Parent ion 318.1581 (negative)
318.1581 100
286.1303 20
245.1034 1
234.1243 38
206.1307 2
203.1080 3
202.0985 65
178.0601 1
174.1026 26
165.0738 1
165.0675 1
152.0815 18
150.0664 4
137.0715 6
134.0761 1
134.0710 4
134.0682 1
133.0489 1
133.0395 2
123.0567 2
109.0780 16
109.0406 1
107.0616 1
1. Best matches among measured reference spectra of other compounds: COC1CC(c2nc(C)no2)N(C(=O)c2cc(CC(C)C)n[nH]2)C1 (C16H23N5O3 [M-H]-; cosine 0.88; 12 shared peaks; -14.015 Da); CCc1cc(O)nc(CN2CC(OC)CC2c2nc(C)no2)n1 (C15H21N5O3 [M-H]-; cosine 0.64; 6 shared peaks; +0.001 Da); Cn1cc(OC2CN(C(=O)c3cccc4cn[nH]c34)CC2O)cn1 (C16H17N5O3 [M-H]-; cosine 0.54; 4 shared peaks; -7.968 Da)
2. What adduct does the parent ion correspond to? [M-H]-
3. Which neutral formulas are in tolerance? C15H21N5O3 (+2.9 ppm), C10H22ClN9O (+5.6 ppm), C10H21F4N5O2 (+7.0 ppm); 21 CHNOPSFCl formulas within 10 ppm
4. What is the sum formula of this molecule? C15H21N5O3
5. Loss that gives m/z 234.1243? C3H4N2O
6. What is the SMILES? COC1CC(c2nc(C)no2)N(C(=O)c2cc(C(C)C)[nH]n2)C1
7. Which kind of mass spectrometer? Bruker timsTOF Pro 2
8. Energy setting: 20 eV
9. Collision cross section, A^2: 184.0
